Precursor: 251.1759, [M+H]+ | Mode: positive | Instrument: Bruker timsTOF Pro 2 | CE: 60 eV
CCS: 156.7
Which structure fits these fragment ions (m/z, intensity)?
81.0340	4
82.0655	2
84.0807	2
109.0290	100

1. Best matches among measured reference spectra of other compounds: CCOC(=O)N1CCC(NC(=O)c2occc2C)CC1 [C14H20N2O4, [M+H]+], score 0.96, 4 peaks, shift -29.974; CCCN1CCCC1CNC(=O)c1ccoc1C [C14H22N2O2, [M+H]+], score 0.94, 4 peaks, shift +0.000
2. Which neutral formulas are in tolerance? C7H22N8S (-0.8 ppm), C14H22N2O2 (+2.0 ppm), C12H27O3P (-4.6 ppm), C13H27ClO2 (-5.3 ppm), C9H23ClN6 (+5.4 ppm); 7 CHNOPSFCl formulas within 10 ppm
3. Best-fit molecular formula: C14H22N2O2
4. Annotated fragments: 109.0290 C6H5O2+, 81.0340 C5H5O+
5. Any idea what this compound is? 2-methyl-N-[1-(propan-2-yl)piperidin-4-yl]furan-3-carboxamide
6. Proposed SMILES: Cc1occc1C(=O)NC1CCN(C(C)C)CC1
